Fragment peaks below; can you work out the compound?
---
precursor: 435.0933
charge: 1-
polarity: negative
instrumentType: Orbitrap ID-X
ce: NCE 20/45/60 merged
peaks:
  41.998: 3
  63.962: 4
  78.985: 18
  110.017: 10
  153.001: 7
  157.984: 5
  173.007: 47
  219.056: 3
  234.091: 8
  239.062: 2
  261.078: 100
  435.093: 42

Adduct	[M-H]-
Precursor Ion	C22H16FN4O3S-
Fragments	261.078 C15H9N4O-; 153.001 C7H5O2S-; 78.985 CH3O2S-; 63.962 O2S-
Diagnostic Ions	41.998 = cyanate
Formula	C22H17FN4O3S
Groups	amide; benzene ring; aryl fluoride
Smiles	CS(=O)(=O)c1ccc(F)c(C(=O)Nc2ccc(-c3nc(-c4ccccc4)n[nH]3)cc2)c1
